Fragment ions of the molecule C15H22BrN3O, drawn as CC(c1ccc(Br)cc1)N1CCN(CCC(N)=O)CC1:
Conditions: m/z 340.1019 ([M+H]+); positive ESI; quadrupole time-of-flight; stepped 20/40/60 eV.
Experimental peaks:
# above 30% of base peak
104.0629 [C8H8+] / 99.0924 [C5H11N2+] / 182.9812 [C8H8Br+] / 158.1296 [C7H16N3O+]
# 5-30%
340.1025 [C15H23BrN3O+] / 103.0549 [C8H7+] / 78.0467 [C6H6+] / 281.0647 [C13H18BrN2+]
# below 5%
70.0656 [C4H8N+] / 97.0767 [C5H9N2+] / 77.0389 [C6H5+]
